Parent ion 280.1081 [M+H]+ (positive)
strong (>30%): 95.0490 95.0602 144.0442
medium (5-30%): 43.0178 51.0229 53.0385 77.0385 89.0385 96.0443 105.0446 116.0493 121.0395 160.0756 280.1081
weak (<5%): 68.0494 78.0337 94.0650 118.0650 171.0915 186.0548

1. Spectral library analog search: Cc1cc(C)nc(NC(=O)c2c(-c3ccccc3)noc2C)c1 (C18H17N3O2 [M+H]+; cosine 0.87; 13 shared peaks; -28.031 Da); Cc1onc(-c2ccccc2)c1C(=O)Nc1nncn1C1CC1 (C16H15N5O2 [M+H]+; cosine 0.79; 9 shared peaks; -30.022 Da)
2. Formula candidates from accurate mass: C16H13N3O2 (+0.2 ppm), C8H14F5N3O2 (+0.7 ppm), C10H19Cl2N5 (-3.3 ppm); 14 CHNOPSFCl formulas within 5 ppm
3. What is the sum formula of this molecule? C16H13N3O2
4. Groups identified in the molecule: amide; benzene ring; pyridine
5. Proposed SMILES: Cc1onc(-c2ccccc2)c1C(=O)Nc1ccncc1
6. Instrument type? Orbitrap ID-X, MSn scans merged into one pseudo-MS2
7. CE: stepped or merged NCE 20/30/40/60
